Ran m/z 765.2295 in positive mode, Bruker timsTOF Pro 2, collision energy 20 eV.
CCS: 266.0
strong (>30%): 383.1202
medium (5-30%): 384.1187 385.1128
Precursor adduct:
[2M+H]+
Formula:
C19H18N4O3S
